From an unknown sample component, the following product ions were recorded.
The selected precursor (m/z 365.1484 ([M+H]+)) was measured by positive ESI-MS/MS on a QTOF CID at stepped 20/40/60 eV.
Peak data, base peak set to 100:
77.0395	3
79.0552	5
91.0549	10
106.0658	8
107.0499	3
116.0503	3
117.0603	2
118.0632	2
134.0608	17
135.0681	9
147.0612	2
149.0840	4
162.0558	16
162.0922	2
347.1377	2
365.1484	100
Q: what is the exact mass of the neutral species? 364.1399
Determine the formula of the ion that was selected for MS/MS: C19H20F3N2O2+
Main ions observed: 162.0558 C9H8NO2+, 135.0681 C8H9NO+
Peak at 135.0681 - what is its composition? C8H9NO+
From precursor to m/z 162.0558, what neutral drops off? C10H12F3N
What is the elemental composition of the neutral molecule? C19H19F3N2O2
Unsaturation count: 10
Structural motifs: amide, benzene ring, pyridine, trifluoromethyl
Assigned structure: O=C(NC(CCc1ccccc1)C(F)(F)F)c1cc(C2CC2)[nH]c(=O)c1
